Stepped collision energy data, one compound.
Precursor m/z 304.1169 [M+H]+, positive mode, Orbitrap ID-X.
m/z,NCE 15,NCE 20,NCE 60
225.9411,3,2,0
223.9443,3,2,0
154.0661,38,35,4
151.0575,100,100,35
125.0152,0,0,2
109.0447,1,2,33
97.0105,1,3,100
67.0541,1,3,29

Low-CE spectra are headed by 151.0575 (C9H11S+); high-CE spectra are headed by 97.0105 (C5H5S+).
Composition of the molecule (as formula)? C17H18FNOS. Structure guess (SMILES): O=C(Cc1ccc(F)cc1)NC1(c2cccs2)CCCC1.
